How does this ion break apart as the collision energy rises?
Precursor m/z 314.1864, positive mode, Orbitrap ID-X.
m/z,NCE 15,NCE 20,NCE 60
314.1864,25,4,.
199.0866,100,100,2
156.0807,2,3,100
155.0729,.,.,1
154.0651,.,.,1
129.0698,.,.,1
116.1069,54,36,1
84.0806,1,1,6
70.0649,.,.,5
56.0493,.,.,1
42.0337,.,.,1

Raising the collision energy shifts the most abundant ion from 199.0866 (C12H11N2O+) to 156.0807 (C11H10N+).
Precursor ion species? [M+H]+. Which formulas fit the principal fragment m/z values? 199.0866 C12H11N2O+; 156.0807 C11H10N+; 116.1069 C6H14NO+. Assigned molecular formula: C18H23N3O2. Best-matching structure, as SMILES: COC1CCN(C(=O)NCCc2cccc3cccnc23)CC1.
